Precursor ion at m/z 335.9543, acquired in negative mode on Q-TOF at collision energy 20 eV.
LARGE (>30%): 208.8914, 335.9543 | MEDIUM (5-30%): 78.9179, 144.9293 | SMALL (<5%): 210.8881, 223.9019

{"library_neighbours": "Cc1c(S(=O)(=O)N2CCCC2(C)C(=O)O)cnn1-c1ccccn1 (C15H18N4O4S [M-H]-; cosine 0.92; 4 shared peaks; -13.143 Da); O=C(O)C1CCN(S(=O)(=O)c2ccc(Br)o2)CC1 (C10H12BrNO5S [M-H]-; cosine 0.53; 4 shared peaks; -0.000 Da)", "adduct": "[M-H]-", "neutral_mass": "336.9620", "formula": "C10H12BrNO5S", "fragments": "208.8914 C4H2BrO3S-, 144.9293 C4H2BrO-, 78.9179 Br-", "groups": "carboxylic acid; sulfonamide; pyrrolidine; furan; aryl bromide", "name": "(2S)-1-[(5-bromofuran-2-yl)sulfonyl]-2-methylpyrrolidine-2-carboxylic acid", "smiles": "CC1(C(=O)O)CCCN1S(=O)(=O)c1ccc(Br)o1"}
